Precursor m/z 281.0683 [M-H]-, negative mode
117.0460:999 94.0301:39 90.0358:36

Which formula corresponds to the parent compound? C14H10N4O3
Top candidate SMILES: n1cccc(C(=O)Nc2ccc(-c3nnco3)cc2)c1O
Instrument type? Bruker timsTOF Pro 2
Energy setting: 60 eV
CCS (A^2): 161.6
